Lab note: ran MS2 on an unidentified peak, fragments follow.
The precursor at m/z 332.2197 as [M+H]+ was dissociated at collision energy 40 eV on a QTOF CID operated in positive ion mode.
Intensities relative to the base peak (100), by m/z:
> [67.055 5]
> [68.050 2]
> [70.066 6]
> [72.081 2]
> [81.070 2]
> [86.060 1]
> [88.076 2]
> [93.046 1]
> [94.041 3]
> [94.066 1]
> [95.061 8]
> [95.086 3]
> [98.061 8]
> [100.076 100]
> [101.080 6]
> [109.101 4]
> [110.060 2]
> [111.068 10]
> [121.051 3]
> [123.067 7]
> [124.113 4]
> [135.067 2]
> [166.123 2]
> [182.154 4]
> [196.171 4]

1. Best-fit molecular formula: C16H25N7O
2. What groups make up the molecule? tertiary amine, aniline nitrogen, morpholine
3. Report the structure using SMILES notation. c1cc2nnnn2nc1NCC1(CN2CCOCC2)CCCCC1
4. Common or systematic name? N-({1-[(morpholin-4-yl)methyl]cyclohexyl}methyl)-[1,2,3,4]tetrazolo[1,5-b]pyridazin-6-amine
